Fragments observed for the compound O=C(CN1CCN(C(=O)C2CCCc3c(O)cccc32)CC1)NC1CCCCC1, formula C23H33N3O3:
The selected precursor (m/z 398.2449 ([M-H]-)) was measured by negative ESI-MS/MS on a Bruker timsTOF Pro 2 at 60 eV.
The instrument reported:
| m/z | rel. int. | ion |
|---|---|---|
| 119.0492 | 100 | C8H7O- |
| 143.0496 | 19 | C10H7O- |
| 145.0655 | 32 | C10H9O- |
| 147.0806 | 88 | C10H11O- |
| 155.1186 | 4 | C8H15N2O- |
| 173.0604 | 37 | C11H9O2- |
| 224.1742 | 7 |  |
| 271.1445 | 4 | C16H19N2O2- |
CCS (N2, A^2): 204.4
